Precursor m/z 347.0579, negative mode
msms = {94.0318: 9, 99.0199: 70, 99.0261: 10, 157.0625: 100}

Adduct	[M-H]-
Formula	C14H18Cl2N2O4
Rdbe	6
Smiles	CC(CO)NC(=O)C(NC(=O)c1cc(Cl)ccc1Cl)C(C)O
Instrument	Bruker timsTOF Pro 2
Collision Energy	40 eV
Ccs	177.4
